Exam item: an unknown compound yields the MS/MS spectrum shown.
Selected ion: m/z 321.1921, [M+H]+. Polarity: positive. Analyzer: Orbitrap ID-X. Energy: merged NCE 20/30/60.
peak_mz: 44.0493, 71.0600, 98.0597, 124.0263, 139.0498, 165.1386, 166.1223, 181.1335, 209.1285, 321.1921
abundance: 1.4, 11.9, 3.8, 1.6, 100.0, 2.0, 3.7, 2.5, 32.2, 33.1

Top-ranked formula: C16H24N4O3
In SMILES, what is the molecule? C1CC(C(=O)N2CCCC2)CCN1C(=O)c1cn(C)nc1OC
